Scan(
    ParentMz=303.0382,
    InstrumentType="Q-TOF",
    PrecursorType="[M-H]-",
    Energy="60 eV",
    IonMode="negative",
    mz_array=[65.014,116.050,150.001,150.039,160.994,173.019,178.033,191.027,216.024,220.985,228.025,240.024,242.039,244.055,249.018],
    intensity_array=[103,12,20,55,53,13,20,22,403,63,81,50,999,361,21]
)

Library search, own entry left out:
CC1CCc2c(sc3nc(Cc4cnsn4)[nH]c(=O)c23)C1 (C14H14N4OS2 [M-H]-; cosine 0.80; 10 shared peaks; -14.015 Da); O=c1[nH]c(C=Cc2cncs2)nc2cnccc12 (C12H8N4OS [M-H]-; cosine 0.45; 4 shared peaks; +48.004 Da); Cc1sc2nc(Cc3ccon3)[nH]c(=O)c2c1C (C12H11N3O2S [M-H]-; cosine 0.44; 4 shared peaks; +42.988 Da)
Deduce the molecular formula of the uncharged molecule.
C13H12N4OS2
SMILES:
O=c1[nH]c(Cc2cnsn2)nc2sc3c(c12)CCCC3
Structure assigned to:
5-[(1,2,5-thiadiazol-3-yl)methyl]-8-thia-4,6-diazatricyclo[7.4.0.0,2,7]trideca-1(9),2(7),5-trien-3-one
